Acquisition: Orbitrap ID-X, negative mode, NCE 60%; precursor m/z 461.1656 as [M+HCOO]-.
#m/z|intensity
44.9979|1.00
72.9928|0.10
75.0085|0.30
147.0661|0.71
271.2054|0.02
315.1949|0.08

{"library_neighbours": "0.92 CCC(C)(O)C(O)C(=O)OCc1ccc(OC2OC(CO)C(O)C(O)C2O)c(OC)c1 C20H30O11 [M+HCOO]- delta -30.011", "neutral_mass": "416.1682", "formula": "C19H28O10", "fragments": "147.0661 C6H11O4-, 75.0085 C2H3O3-, 44.9979 CHO2-", "class": "Organic oxygen compounds > Organooxygen compounds > Carbohydrates and carbohydrate conjugates", "groups": "ester; alcohol; glycoside; benzene ring", "smiles": "O(c1ccc(COC(=O)C(O)C(C)(O)CC)cc1)C1OC(CO)C(O)C(O)C1O"}
